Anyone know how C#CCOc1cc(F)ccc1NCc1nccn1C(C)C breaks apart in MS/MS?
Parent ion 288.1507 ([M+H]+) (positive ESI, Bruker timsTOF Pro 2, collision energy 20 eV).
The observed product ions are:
tall: 123.092 | medium: 81.045	288.151 | short: 249.128
